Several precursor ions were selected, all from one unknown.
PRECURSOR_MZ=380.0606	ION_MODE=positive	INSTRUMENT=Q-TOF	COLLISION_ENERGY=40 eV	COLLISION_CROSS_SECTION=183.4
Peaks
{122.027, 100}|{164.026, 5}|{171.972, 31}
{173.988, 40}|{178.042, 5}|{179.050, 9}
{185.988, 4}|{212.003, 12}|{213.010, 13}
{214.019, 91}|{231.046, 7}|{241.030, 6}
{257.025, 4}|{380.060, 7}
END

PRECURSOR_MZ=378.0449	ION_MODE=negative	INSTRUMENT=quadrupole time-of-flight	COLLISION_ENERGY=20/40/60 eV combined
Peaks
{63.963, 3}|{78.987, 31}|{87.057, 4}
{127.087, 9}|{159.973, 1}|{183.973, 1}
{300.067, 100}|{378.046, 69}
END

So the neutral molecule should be 379.0533 from 380.0606 as [M+H]+; 379.0522 from 378.0449 as [M-H]-.
Neutral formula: C14H19Cl2N3O3S
Key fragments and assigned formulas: from the [M+H]+ precursor, 214.019 C10H10Cl2N+; 212.003 C10H8Cl2N+; 173.988 C7H6Cl2N+; 171.972 C7H4Cl2N+; 122.027 C3H8NO2S+
Molecular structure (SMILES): CN(CC(=O)NC1CCN(c2ccc(Cl)cc2Cl)C1)S(C)(=O)=O
